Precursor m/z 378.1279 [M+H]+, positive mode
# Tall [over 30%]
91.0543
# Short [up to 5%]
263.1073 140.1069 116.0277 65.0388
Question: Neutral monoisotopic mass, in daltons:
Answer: 377.1198
Question: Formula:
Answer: C21H19N3O2S
Question: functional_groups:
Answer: thioether, benzene ring
Question: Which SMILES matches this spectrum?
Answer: Cc1ccc2c(CSc3nnc(C)n3Cc3ccccc3)cc(=O)oc2c1
Question: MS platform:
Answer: Bruker timsTOF Pro 2
Question: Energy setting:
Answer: 40 eV
Question: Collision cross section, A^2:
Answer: 184.4
